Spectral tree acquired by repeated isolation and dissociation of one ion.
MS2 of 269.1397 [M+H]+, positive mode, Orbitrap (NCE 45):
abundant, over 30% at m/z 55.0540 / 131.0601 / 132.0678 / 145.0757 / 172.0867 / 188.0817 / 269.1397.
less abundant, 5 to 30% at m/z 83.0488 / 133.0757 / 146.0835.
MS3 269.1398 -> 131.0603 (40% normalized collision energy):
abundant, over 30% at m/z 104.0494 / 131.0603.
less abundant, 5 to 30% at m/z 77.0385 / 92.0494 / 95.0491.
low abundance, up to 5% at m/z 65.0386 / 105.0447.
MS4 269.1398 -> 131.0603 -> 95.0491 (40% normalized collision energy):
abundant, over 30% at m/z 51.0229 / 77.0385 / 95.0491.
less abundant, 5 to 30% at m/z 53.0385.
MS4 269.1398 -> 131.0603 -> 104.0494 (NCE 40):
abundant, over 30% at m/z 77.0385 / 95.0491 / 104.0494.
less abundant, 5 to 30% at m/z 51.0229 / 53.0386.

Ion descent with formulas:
C15H17N4O+ -(C7H10N2O)-> C8H7N2+ -(CHN)-> C7H6N+
formula: C15H16N4O
smiles: n1(Cc2noc(C3(C)CC3)n2)c(C)nc2ccccc21
